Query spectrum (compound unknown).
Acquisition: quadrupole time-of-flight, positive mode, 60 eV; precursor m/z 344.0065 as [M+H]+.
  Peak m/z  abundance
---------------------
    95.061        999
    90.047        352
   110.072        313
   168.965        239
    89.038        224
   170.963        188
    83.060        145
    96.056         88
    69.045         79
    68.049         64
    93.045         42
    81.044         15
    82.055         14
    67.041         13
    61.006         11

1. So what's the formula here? C12H14BrN3O2S
2. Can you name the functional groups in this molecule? sulfonamide; benzene ring; pyrazole; aryl bromide
3. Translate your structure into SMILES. Cc1cc(Br)cc(S(=O)(=O)NCc2cnn(C)c2)c1
4. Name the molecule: 3-bromo-5-methyl-N-[(1-methyl-1H-pyrazol-4-yl)methyl]benzene-1-sulfonamide
